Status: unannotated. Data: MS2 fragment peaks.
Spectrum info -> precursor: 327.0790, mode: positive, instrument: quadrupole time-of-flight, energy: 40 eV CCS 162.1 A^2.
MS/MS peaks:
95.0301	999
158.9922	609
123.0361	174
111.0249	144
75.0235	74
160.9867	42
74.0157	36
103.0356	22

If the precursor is [M+H]+, then M = 327.0790 - 1.0073 = 326.0717 Da.
Of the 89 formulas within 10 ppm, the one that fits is C12H14F4N2O2S (+1.6 ppm, RDBE 5).
Diagnostic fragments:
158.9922 C6H4FO2S+, loss of C6H11F3N2
75.0235 C6H3+, loss of C6H12F4N2O2S
Annotated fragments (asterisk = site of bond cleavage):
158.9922 *S(=O)(=O)c1ccccc1F
75.0235 *c1ccccc1*
The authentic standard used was 1-(2-fluorobenzenesulfonyl)-6-(trifluoromethyl)piperidin-3-amine, C12H14F4N2O2S, SMILES NC1CCC(C(F)(F)F)N(S(=O)(=O)c2ccccc2F)C1.
